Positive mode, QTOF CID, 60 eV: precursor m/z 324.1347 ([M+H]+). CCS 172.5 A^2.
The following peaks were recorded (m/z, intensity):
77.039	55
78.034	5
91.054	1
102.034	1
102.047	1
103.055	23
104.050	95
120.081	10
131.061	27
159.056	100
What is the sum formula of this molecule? C18H17N3O3. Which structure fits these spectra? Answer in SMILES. Cc1ccc2[nH]nc(C(=O)NC(Cc3ccccc3)C(=O)O)c2c1.
